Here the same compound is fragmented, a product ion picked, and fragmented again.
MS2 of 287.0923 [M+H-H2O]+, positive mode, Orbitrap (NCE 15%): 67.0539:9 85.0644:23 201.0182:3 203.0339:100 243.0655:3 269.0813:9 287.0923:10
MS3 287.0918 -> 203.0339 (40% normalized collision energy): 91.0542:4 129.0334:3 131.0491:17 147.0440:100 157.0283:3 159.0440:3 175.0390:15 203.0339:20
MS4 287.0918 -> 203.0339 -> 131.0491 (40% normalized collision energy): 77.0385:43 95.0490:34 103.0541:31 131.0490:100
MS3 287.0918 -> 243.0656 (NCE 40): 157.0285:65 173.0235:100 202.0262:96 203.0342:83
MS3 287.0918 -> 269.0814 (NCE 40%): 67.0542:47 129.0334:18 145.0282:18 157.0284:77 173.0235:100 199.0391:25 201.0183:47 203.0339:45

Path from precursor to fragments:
C16H15O5+ -(C5H8O)-> C11H7O4+
C16H15O5+ -(C2H4O)-> C14H11O4+
C16H15O5+ -(H2O)-> C16H13O4+
Neutral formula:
C16H16O6
Which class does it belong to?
Coumarins and derivatives / Furanocoumarins
Structure, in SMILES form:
CC(C)(O)C(O)COc1c2occc2cc2ccc(=O)oc12
Compound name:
Heraclenol
